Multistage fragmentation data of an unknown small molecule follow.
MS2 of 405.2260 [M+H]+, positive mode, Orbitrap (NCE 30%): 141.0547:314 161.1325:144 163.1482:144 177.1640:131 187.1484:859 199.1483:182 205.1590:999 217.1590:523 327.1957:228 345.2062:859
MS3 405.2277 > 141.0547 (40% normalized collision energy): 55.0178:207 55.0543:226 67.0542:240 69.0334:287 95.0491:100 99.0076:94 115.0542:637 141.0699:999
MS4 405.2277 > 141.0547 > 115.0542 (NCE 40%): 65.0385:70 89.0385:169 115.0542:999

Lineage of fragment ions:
C23H33O6+ -(C16H24O3)-> C7H9O3+
Question: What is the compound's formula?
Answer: C23H32O6
Question: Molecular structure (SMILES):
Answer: CC(=O)OC1CC(=O)C2(C)C3CC4=C(OC(C)CC4=O)OC3(C)CCC2C1(C)C
